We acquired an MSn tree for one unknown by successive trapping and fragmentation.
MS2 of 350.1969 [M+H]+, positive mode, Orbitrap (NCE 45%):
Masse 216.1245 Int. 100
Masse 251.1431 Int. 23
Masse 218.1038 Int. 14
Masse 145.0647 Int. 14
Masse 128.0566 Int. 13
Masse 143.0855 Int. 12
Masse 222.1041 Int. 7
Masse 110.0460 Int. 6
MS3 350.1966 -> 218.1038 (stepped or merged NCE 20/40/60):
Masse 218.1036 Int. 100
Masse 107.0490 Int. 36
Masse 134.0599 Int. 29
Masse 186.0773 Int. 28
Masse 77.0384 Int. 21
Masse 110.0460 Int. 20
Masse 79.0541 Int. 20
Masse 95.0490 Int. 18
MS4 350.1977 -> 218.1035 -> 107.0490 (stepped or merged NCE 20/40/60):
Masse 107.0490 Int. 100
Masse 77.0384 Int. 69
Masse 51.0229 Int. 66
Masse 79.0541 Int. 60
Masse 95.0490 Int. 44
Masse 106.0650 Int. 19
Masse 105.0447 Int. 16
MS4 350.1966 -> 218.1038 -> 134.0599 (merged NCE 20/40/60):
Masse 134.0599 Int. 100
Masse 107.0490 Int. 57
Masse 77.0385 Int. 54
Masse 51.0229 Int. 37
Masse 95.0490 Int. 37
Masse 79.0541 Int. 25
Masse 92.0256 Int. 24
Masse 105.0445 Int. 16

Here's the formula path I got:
C20H24N5O+ -(C10H12)-> C10H12N5O+ -(C3H5N5)-> C7H7O+
What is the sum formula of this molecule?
C20H23N5O
Give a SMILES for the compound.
CCc1ccc(C2CC(c3ccccc3OC)n3nc(N)nc3N2)cc1
